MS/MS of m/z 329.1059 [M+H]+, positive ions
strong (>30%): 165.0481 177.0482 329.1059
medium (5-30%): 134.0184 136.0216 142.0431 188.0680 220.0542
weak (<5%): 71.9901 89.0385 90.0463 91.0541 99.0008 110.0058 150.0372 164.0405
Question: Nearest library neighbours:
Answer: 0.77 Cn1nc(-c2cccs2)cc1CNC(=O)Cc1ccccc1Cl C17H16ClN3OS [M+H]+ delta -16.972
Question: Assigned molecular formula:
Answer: C16H16N4O2S
Question: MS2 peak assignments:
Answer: 220.0542 C10H10N3OS+; 177.0482 C9H9N2S+; 165.0481 C8H9N2S+; 164.0405 C8H8N2S+
Question: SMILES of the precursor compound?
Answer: Cn1nc(-c2cccs2)cc1CNC(=O)c1cc(C2CC2)on1
Question: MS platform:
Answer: Orbitrap ID-X, MSn scans merged into one pseudo-MS2
Question: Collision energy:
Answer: stepped or merged NCE 20/30/40/45/60
